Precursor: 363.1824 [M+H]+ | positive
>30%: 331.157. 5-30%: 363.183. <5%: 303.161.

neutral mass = 362.1743
formula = C21H22N4O2
fragments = 331.157 C20H19N4O+
rdbe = 13
smiles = COCc1cccc(CC(=O)Nc2cccc(-c3nc(C4CC4)n[nH]3)c2)c1
instrument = Bruker timsTOF Pro 2
collision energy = 20 eV
ccs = 189.0
